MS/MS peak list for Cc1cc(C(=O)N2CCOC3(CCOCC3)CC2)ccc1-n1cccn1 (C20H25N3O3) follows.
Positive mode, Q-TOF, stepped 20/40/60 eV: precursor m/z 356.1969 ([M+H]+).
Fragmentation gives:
185.0717;999 = C11H9N2O+, 258.1242;165 = C14H16N3O2+, 356.1967;153 = C20H26N3O3+, 130.0655;139 = C9H8N+, 157.0766;129 = C10H9N2+, 246.1241;95 = C13H16N3O2+, 89.0386;52 = C7H5+, 156.0687;39 = C10H8N2+, 142.0531;35 = C9H6N2+, 103.0544;27 = C8H7+, 229.0976;25 = C13H13N2O2+, 128.0593;24
CCS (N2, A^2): 192.2
